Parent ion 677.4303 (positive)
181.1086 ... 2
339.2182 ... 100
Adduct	[2M+H]+
Formula	C20H26N4O
Groups	amide, benzene ring
Smiles	C1CCC2(C1)CN(C(=O)c1ncn(C(C)(C)C)n1)C2c1ccccc1
Instrument	Bruker timsTOF Pro 2
Collision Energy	20 eV
Ccs	280.5
